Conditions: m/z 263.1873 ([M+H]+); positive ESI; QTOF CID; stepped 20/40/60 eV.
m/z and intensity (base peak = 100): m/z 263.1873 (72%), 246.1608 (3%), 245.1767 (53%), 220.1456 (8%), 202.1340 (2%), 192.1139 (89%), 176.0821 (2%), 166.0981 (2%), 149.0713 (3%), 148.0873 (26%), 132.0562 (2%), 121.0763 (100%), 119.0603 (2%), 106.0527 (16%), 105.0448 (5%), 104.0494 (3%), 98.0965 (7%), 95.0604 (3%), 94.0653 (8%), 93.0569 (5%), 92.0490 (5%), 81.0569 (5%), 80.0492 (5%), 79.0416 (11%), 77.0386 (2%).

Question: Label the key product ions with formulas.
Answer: 245.1767 C14H21N4+, 192.1139 C10H14N3O+, 121.0763 C7H9N2+
Question: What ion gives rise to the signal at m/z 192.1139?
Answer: C10H14N3O+
Question: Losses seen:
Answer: H2O (water) to 245.1767
Question: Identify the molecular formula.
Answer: C14H22N4O
Question: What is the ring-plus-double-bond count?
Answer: 6
Question: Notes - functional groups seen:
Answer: amide; secondary amine; aniline nitrogen; pyridine; piperazine
Question: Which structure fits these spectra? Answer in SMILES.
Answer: CN(C)c1ccnc(C(=O)N2CCNC(C)(C)C2)c1
